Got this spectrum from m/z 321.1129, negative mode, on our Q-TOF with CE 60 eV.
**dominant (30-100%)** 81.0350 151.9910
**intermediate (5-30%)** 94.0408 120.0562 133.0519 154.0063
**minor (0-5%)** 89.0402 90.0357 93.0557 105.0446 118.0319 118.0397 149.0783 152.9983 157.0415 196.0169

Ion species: [M-H]-. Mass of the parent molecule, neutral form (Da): 322.1197. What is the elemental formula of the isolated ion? C15H18ClN4O2-. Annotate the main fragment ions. 154.0063 C7H5ClNO-, 151.9910 C7H3ClNO-, 133.0519 C6H5N4-, 120.0562 C6H6N3-, 94.0408 C4H4N3-, 81.0350 C5H5O-. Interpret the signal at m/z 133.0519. C6H5N4-. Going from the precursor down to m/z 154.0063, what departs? C8H13N3O. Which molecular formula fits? C15H19ClN4O2. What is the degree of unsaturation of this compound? 8. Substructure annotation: methoxy; tertiary amine; benzene ring; pyrrolidine; aryl chloride. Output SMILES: COc1ccc(CN2CC(OC)CC2c2ncn[nH]2)cc1Cl.
